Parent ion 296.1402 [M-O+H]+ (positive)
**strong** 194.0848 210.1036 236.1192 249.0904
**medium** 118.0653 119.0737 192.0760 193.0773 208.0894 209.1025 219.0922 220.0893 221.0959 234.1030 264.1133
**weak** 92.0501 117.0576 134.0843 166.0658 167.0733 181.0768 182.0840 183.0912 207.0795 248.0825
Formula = C16H22ClNO3
Fragments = 264.1133 C15H19ClNO+; 249.0904 C14H16ClNO+; 248.0825 C14H15ClNO+; 236.1192 C14H19ClN+; 234.1030 C14H17ClN+; 220.0893 C13H15ClN+; 210.1036 C12H17ClN+; 208.0894 C12H15ClN+
Groups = amide, alcohol, methoxy, benzene ring, pyrrolidine, aryl chloride
Smiles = COC1CC(CO)N(C(=O)c2ccc(C(C)C)c(Cl)c2)C1
Instrument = Bruker timsTOF Pro 2
Collision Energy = 40 eV
Ccs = 176.5
